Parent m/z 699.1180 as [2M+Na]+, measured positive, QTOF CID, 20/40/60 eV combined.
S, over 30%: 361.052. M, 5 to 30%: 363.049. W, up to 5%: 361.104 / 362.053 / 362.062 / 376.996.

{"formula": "C16H13ClF2N2O2"}
